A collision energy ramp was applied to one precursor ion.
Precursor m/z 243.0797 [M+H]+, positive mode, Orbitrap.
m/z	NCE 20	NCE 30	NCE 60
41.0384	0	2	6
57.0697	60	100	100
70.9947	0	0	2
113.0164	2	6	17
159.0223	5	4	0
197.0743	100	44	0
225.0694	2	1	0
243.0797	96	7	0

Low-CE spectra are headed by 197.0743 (C9H13N2OS+); high-CE spectra are headed by 57.0697 (C4H9+).
Main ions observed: 197.0743 C9H13N2OS+, 113.0164 C4H5N2S+, 57.0697 C4H9+. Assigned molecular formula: C10H14N2O3S. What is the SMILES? CC(C)(C)C(=O)Nc1nc(CC(=O)O)cs1.
